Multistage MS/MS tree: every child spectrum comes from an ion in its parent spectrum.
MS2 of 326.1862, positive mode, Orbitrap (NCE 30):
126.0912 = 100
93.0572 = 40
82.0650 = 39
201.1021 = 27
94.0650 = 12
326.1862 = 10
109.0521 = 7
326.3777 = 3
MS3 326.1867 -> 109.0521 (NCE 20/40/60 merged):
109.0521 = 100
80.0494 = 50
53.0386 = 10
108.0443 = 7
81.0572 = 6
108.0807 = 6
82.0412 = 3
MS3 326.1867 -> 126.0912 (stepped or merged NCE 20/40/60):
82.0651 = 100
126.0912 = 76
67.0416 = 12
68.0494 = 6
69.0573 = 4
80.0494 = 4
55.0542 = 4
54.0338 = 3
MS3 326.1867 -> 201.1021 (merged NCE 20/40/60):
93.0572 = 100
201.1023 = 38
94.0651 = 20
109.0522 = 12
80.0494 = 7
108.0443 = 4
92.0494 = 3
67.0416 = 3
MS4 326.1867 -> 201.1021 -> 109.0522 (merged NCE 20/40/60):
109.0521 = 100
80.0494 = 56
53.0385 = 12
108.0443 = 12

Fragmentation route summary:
C19H24N3O2+ -(C13H17N2O)-> C6H7NO+
C19H24N3O2+ -(C12H12N2O)-> C7H12NO+
C19H24N3O2+ -(C7H11NO)-> C12H13N2O+ -(C6H6N)-> C6H7NO+
1. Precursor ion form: [M+H]+
2. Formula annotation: C19H23N3O2
3. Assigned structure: O=C(CCC1CCNC1)Nc1ccc(OCc2ccncc2)cc1
